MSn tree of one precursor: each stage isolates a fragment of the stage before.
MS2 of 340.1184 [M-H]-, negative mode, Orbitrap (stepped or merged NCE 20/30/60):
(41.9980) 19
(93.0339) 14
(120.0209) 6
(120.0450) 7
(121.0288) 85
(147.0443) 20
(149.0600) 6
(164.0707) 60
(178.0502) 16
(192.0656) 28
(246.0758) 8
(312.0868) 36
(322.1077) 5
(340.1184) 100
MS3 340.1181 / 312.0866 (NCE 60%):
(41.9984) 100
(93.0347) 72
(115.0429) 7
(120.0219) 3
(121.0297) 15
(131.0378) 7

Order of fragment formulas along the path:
C19H18NO5-, minus C2H4 gives C17H14NO5-
Formula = C19H19NO5
Smiles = COC(=O)c1ccc(C(=O)NCC2(O)CCOc3ccccc32)cc1
